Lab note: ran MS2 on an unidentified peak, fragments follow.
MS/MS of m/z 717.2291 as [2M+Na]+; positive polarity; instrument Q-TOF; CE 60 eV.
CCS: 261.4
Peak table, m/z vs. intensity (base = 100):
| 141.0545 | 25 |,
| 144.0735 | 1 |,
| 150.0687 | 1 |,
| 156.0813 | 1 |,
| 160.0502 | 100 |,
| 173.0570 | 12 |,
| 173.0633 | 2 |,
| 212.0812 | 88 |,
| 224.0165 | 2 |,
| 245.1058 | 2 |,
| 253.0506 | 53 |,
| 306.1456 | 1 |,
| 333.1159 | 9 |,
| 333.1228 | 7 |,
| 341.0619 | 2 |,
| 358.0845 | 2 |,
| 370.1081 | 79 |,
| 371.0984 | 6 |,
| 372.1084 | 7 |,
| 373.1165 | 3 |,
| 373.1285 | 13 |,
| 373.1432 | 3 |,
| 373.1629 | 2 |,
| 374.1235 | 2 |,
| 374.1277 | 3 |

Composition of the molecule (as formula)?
C18H21NO4S
Which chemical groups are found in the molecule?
aniline nitrogen; sulfonamide; benzene ring
2D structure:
CCOc1ccc(OCC)c(S(=O)(=O)N2CCc3ccccc32)c1
